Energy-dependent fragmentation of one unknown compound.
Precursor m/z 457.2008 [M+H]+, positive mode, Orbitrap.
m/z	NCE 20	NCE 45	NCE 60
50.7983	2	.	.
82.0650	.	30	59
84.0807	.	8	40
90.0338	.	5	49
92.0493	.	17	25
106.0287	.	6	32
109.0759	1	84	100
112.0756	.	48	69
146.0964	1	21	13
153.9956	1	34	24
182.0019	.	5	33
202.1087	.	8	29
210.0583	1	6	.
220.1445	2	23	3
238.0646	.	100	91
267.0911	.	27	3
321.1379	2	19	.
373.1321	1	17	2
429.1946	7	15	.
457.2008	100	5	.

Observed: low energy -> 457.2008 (C22H29N6O3S+) base peak; high energy -> 109.0759 (C6H9N2+) base peak.
- Top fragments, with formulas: 321.1379 C15H21N4O2S+; 267.0911 C11H15N4O2S+; 238.0646 C10H12N3O2S+; 220.1445 C12H18N3O+; 182.0019 C6H4N3O2S+; 153.9956 C6H4NO2S+; 112.0756 C6H10NO+; 109.0759 C6H9N2+
- What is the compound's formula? C22H28N6O3S
- Tentative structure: CCC(C)n1nnc2cc(S(=O)(=O)N3CCC(C(=O)NCc4cccnc4)CC3)ccc21
- Known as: 1-{[1-(BUTAN-2-YL)-1H-1,2,3-BENZOTRIAZOL-5-YL]SULFONYL}-N-[(PYRIDIN-3-YL)METHYL]PIPERIDINE-4-CARBOXAMIDE
